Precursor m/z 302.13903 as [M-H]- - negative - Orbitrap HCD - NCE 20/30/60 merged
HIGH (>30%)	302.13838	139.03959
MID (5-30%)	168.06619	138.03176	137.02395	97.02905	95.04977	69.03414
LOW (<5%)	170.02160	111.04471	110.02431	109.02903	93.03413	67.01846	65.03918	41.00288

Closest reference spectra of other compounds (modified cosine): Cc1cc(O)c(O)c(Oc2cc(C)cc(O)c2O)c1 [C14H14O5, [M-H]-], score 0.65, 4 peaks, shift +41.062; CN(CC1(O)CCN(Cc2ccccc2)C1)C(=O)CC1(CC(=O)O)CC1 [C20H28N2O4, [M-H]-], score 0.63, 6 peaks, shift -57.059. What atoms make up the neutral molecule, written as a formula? C17H21NO4. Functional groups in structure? phenol; alcohol; secondary amine; benzene ring. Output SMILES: CC(Cc1ccc(O)cc1)NCC(O)c1cc(O)cc(O)c1. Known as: fenoterol.
